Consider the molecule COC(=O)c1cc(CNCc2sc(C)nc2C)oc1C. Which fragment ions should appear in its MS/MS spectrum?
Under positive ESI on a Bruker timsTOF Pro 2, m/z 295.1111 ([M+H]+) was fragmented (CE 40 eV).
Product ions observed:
| m/z | интенсивность | отнесение |
| ----- | ----- | ----- |
| 114.038 | 100 | C5H8NS+ |
| 126.038 | 20 | C6H8NS+ |
| 121.029 | 15 | C7H5O2+ |
| 73.011 | 13 |  |
| 153.055 | 12 | C8H9O3+ |
| 116.033 | 6 |  |
| 85.011 | 3 |  |
